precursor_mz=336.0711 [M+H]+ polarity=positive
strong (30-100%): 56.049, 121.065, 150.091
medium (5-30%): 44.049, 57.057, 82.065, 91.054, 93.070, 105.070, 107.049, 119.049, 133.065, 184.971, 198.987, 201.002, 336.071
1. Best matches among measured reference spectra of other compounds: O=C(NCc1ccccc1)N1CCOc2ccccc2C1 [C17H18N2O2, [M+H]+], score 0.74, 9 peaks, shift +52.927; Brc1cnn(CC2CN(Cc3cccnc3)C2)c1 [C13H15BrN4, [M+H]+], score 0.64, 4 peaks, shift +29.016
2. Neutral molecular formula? C15H18BrN3O
3. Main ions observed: 201.002 C7H10BrN2+; 150.091 C9H12NO+; 121.065 C8H9O+; 56.049 C3H6N+; 44.049 C2H6N+
4. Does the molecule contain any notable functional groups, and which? tertiary amine, benzene ring, pyrazole, aryl bromide
5. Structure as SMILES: Brc1cnn(CC2CN(CCOc3ccccc3)C2)c1
6. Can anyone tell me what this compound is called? 4-bromo-1-{[1-(2-phenoxyethyl)azetidin-3-yl]methyl}-1H-pyrazole
7. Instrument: Orbitrap ID-X
8. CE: 45% (normalized)
